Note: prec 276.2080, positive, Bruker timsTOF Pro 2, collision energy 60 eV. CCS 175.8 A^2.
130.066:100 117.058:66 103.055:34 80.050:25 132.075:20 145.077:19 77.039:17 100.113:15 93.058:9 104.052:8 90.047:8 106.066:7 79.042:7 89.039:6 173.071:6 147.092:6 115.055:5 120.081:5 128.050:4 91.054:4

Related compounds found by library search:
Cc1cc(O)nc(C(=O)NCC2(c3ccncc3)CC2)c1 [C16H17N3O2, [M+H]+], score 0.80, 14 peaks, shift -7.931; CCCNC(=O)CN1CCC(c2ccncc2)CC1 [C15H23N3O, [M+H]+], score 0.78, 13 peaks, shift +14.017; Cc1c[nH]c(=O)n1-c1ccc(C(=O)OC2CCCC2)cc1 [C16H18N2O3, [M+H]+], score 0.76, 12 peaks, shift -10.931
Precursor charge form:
[M+H]+
Possible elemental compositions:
C14H30NO2P (-2.5 ppm), C15H30ClNO (-3.2 ppm), C16H25N3O (+3.5 ppm), C13H29N3OS (-8.8 ppm), C9H22FN9 (+9.1 ppm); 6 CHNOPSFCl formulas within 10 ppm
Which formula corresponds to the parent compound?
C16H25N3O
Key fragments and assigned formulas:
130.066 C9H8N+; 117.058 C8H7N+; 103.055 C8H7+
Predicted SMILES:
CNC(CC(C)C)C(=O)NC(c1ccncc1)C1CC1
